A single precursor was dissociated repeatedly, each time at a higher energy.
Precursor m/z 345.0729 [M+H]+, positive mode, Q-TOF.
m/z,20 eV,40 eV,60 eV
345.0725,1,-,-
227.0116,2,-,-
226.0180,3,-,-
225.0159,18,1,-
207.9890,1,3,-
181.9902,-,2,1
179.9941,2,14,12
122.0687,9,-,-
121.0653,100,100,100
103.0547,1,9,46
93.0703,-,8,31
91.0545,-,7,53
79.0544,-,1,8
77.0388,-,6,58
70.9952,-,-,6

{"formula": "C17H16N2O2S2", "name": "N-(4,5,6,7-tetrahydro-1-benzofuran-4-yl)-2-[2-(thiophen-3-yl)-1,3-thiazol-4-yl]acetamide", "smiles": "O=C(Cc1csc(-c2ccsc2)n1)NC1CCCc2occc21"}
